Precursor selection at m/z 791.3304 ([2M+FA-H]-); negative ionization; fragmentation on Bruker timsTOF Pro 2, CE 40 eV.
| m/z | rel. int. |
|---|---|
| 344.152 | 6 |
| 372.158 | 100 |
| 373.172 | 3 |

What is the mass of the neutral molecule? 373.1651. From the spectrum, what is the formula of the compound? C20H19N7O. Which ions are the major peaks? 372.158 C20H18N7O-. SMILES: Cc1nn(Cc2ccccc2)c(C)c1C(=O)Nc1cccc(-n2cnnn2)c1.
